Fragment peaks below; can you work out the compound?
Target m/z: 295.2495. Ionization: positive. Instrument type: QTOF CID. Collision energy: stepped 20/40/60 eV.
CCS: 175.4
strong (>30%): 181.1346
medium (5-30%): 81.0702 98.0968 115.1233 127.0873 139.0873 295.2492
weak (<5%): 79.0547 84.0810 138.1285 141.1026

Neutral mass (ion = [M+H]+): 295.2495 - 1.0073 = 294.2422 Da.
Considering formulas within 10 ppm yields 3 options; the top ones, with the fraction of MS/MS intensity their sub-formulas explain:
C16H30N4O +0.9 ppm, 100%
C13H31FN4O2 -3.0 ppm, 5%
C9H27FN10 +6.1 ppm, 16%
Flag: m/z 181.1346 has no C9H27FN10-derived formula; C16H30N4O gives C10H17N2O+.
Fragment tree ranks C16H30N4O first (+0.9 ppm, RDBE 4).
So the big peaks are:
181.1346 C10H17N2O+, loss of C6H14N2
139.0873 C7H11N2O+, loss of C9H20N2
138.1285 C9H16N+, loss of C7H15N3O
127.0873 C6H11N2O+, loss of C10H20N2
115.1233 C6H15N2+, loss of C10H16N2O
98.0968 C6H12N+, loss of C10H19N3O
84.0810 C5H10N+, loss of C11H21N3O; tetrahydropyridinium (piperidine type)
81.0702 C6H9+, loss of C10H22N4O
Fragment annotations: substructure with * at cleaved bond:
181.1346 *C(=O)NC1CCN(CC2CC2)CC1
139.0873 *C(=O)NC1CCCCC1N
138.1285 *C1CCN(CC2CC2)CC1
127.0873 *C(=O)NC1CCN(*)CC1
Pretty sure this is NC1CCCCC1NC(=O)NC1CCN(CC2CC2)CC1 - formula checks out as C16H30N4O.
